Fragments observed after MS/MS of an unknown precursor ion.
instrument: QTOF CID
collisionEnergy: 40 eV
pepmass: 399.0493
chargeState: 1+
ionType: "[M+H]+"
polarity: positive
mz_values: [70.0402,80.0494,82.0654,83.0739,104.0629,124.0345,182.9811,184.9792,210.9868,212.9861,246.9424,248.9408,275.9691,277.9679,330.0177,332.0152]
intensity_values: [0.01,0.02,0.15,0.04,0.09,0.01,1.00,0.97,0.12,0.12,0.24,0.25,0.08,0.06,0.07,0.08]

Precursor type [M+H]+; M(neutral) = 399.0493 - 1.0073 = 398.0420 Da.
Allowing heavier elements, C15H19BrN4O2S fits at +2.0 ppm (RDBE 8).
Annotated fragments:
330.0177 C13H17BrNO2S+, loss of C2H3N3
275.9691 C9H11BrNO2S+, loss of C6H9N3
246.9424 C8H8BrO2S+, loss of C7H12N4
182.9811 C8H8Br+, loss of C7H12N4O2S
104.0629 C8H8+, loss of C7H12BrN4O2S
83.0739 C5H9N+, loss of C10H11BrN3O2S
82.0654 C5H8N+, loss of C10H12BrN3O2S
Give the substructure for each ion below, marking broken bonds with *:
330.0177 *C1CCCN(S(=O)(=O)c2c(C)cc(Br)cc2C)C1
246.9424 *S(=O)(=O)c1c(C)cc(Br)cc1C
182.9811 *c1c(C)cc(Br)cc1C
104.0629 *c1cc(C)c(*)c(C)c1
Record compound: 1-(4-bromo-2,6-dimethylbenzenesulfonyl)-3-(1H-1,2,4-triazol-1-yl)piperidine [C15H19BrN4O2S] n1cncn1C1CCCN(S(=O)(=O)c2c(C)cc(Br)cc2C)C1
